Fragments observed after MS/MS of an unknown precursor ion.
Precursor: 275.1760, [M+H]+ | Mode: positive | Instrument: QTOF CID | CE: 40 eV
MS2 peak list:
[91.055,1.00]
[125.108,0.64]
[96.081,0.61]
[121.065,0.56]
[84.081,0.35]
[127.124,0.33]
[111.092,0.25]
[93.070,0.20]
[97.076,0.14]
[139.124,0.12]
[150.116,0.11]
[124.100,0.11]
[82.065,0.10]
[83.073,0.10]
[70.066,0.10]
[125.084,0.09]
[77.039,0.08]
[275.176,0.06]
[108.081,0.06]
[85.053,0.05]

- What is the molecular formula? C16H22N2O2
- Any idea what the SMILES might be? Cc1cccc(OCC(=O)N2CCN3CCCC3C2)c1
- Name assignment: 2-(3-methylphenoxy)-1-{octahydropyrrolo[1,2-a]pyrazin-2-yl}ethan-1-one
